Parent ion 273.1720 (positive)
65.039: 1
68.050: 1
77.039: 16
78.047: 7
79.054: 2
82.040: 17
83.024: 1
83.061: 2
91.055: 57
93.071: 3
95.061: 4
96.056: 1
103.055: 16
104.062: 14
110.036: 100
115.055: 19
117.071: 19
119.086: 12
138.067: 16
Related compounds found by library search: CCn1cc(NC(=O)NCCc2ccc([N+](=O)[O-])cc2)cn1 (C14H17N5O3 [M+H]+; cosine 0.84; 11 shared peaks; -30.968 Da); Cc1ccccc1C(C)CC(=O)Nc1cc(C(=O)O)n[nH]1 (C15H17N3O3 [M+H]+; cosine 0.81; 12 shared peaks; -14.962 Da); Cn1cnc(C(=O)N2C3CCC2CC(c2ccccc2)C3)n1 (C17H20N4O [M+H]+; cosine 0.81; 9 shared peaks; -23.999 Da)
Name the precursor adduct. [M+H]+
Molecule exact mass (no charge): 272.1637
Chemical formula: C15H20N4O
Assign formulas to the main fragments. 138.067 C6H8N3O+, 117.071 C9H9+, 115.055 C9H7+, 110.036 C4H4N3O+, 103.055 C8H7+, 91.055 C7H7+, 82.040 C3H4N3+, 77.039 C6H5+
SMILES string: CCc1ccccc1CNC(=O)Nc1cnn(CC)c1
MS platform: Bruker timsTOF Pro 2
CE: 60 eV
Collision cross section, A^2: 172.6
